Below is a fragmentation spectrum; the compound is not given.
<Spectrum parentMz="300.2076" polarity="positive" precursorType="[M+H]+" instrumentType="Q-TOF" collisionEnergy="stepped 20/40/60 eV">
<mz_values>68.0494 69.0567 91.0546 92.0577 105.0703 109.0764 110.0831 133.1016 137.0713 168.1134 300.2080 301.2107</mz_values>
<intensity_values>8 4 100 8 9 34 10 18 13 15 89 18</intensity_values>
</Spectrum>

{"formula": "C18H25N3O", "smiles": "Cc1nn(C)cc1CC(=O)N(C)C(c1ccccc1)C(C)C"}
